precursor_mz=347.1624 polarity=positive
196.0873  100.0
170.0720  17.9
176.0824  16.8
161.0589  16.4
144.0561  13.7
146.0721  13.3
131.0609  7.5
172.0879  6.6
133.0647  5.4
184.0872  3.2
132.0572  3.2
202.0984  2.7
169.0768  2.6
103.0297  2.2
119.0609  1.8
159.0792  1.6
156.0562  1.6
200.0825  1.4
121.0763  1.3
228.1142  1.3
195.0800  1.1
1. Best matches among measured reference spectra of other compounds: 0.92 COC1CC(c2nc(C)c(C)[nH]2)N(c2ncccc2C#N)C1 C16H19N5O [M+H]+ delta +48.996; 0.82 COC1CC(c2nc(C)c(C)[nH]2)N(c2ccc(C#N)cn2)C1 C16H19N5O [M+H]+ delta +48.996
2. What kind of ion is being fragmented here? [M+H]+
3. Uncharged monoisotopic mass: 346.1542
4. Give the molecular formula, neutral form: C19H18N6O
5. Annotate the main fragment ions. 196.0873 C12H10N3+, 176.0824 C9H10N3O+, 170.0720 C10H8N3+, 146.0721 C8H8N3+, 144.0561 C8H6N3+
6. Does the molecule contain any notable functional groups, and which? methoxy; nitrile; pyridine; pyrrolidine; imidazole
7. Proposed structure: COC1CC(c2nc(-c3cccnc3)c[nH]2)N(c2ncccc2C#N)C1
8. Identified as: 2-[(2S,4R)-4-methoxy-2-[4-(pyridin-3-yl)-1H-imidazol-2-yl]pyrrolidin-1-yl]pyridine-3-carbonitrile
9. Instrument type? Bruker timsTOF Pro 2
10. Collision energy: 40 eV
11. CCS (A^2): 181.4
